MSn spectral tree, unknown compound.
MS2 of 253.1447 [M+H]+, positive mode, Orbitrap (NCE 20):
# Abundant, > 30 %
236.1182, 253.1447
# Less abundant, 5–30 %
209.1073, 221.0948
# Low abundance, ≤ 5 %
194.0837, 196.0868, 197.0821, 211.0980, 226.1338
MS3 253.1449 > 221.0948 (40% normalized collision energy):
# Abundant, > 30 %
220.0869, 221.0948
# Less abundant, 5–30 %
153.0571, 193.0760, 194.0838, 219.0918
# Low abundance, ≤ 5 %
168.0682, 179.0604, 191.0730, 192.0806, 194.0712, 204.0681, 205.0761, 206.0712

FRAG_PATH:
C15H17N4+ -(CH6N)-> C14H11N3+
Which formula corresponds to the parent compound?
C15H16N4
2D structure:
CC1CCN(c2cccc(-n3cccn3)c2C#N)C1
